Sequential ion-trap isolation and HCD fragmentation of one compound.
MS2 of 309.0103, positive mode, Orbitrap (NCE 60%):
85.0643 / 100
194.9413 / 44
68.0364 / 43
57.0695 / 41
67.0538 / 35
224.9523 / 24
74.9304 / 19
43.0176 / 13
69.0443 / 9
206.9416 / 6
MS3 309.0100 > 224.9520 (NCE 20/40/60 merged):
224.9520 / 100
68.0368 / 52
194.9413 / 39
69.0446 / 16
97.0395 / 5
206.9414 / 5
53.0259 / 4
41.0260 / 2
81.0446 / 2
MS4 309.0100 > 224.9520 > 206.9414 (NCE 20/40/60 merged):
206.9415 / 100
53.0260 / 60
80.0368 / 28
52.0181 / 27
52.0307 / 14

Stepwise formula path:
C9H14IN2O2+ -(C5H8O)-> C4H6IN2O+ -(H2O)-> C4H4IN2+
{"adduct": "[M+H]+", "formula": "C9H13IN2O2", "smiles": "OCc1cn(C2CCCCO2)nc1I"}
